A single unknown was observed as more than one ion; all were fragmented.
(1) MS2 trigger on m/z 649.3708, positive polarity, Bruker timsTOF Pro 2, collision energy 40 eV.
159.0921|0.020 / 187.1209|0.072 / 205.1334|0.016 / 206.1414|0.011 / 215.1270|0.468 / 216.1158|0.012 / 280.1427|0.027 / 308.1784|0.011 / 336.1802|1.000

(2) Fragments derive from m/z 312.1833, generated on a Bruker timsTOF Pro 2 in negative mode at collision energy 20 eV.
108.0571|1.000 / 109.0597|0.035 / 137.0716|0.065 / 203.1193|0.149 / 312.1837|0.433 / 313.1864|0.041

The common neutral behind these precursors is 313.1908 from 649.3708 as [2M+Na]+, 313.1906 from 312.1833 as [M-H]-.
1. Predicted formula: C17H23N5O
2. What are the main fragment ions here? from the [2M+Na]+ precursor, 336.1802 C17H23N5NaO+; 215.1270 C10H16N4Na+; 187.1209 C10H16N2Na+
3. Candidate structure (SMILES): Cc1cc(C)c(C(=O)N2CCCC2Cn2cc(C3CC3)nn2)[nH]1
